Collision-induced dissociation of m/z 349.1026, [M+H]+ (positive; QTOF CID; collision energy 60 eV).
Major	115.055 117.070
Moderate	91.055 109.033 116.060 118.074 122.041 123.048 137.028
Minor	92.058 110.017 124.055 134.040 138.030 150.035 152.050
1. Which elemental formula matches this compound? C17H17FN2O3S
2. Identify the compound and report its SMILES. CS(=O)(=O)Nc1ccc(F)cc1C(=O)NC1CCc2ccccc21
3. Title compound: N-[(1R)-2,3-dihydro-1H-inden-1-yl]-5-fluoro-2-methanesulfonamidobenzamide
